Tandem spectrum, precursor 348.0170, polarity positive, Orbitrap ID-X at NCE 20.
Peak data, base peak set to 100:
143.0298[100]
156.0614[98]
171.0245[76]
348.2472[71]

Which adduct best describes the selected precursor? [M+H]+. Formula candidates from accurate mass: C13H11F2NO4S2 (-0.1 ppm), C9H15Cl2N3O5S (-3.5 ppm), C12H10FNO8S (-4.0 ppm), C10H4F3N5O6 (-4.7 ppm), C15H13Cl2F2NS (-4.8 ppm); 56 CHNOPSFCl formulas within 5 ppm. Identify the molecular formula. C13H11F2NO4S2. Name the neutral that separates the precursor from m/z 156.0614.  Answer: C5H4O4S2.
